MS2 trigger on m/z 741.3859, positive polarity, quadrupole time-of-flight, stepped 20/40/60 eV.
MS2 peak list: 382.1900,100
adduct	[2M+Na]+
formula	C23H25N3O
precursor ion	C46H50N6NaO2+
